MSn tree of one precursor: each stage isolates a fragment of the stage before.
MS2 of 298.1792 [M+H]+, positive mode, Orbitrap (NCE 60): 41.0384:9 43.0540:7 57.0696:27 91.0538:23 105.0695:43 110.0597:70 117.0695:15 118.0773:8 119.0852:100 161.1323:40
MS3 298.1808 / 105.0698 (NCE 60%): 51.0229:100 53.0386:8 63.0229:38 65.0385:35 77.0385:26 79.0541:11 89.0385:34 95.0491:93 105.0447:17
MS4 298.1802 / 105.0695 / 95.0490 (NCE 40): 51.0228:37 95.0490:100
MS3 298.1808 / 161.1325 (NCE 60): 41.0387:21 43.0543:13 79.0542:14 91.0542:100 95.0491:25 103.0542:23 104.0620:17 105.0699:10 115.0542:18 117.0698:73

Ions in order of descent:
C19H24NO2+, minus C11H15NO2 gives C8H9+
C19H24NO2+, minus C7H7NO2 gives C12H17+
1. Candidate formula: C19H23NO2
2. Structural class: Prenol lipids / Monoterpenoids
3. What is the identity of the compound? ibuprofen piconol
4. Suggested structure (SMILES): CC(C)Cc1ccc(C(C)C(=O)OCc2ccccn2)cc1
